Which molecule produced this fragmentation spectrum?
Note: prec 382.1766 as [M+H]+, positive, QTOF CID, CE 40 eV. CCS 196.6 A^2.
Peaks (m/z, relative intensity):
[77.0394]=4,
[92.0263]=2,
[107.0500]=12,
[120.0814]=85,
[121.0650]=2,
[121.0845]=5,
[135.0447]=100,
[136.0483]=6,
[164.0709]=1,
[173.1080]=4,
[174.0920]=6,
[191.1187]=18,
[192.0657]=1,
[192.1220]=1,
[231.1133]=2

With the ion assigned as [M+H]+, the free molecule has mass 382.1766 - 1.0073 = 381.1693.
Mass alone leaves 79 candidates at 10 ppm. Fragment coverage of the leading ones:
C14H23N9O2S -0.6 ppm, 100%
C21H23N3O4 +1.2 ppm, 100%
C18H24FN3O5 -1.8 ppm, 100%
C11H21F2N9O4 +2.3 ppm, 100%
Parsimony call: C21H23N3O4 (+1.2 ppm, RDBE 12) beats C14H23N9O2S, which covers the fragments equally but needs more heteroatom kinds.
With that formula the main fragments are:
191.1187 C11H15N2O+, loss of C10H9NO3
174.0920 C11H12NO+, loss of C10H12N2O3
173.1080 C11H13N2+, loss of C10H11NO4
135.0447 C8H7O2+, loss of C13H17N3O2; methylenedioxybenzyl or methoxybenzoyl
120.0814 C8H10N+, loss of C13H14N2O4
107.0500 C7H7O+, loss of C14H17N3O3
77.0394 C6H5+, loss of C15H19N3O4; phenyl
We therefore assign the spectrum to COc1cccc(C(=O)NCC(=O)NC2CC(C)N(c3ccccc3)C2=O)c1, a compound of formula C21H23N3O4.
